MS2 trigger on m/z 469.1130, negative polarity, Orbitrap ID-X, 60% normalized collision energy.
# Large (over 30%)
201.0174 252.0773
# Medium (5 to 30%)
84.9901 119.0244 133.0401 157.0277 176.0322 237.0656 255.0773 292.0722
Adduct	[M-H]-
Neutral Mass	470.1202
Precursor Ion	C23H16F3N4O4-
Fragments	292.0722 C16H10N3O3-, 252.0773 C14H10N3O2-, 201.0174 C9H4F3O2-, 84.9901 CF3O-
Formula	C23H17F3N4O4
Rdbe	16
Groups	amide; benzene ring; pyridine; pyrimidine; trifluoromethyl
Smiles	O=C(Cn1c(=O)n(Cc2ccccc2)c(=O)c2ncccc21)Nc1ccc(OC(F)(F)F)cc1
